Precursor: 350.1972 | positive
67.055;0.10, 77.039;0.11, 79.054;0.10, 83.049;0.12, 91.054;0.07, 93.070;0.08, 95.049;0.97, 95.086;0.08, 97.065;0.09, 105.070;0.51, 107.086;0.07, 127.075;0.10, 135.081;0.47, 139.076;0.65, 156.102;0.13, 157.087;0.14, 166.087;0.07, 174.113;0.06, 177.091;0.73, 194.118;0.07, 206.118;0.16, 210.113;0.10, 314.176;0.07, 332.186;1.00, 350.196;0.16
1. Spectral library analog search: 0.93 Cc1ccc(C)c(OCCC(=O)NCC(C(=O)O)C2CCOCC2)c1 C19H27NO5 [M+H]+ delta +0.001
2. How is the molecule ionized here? [M+H]+
3. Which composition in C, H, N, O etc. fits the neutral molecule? C19H27NO5
4. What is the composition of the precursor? C19H28NO5+
5. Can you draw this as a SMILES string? Cc1cccc(OCCC(=O)NCC(C(=O)O)C2CCOCC2)c1C
6. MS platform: Bruker timsTOF Pro 2
7. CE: stepped 20/40/60 eV
8. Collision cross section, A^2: 188.8
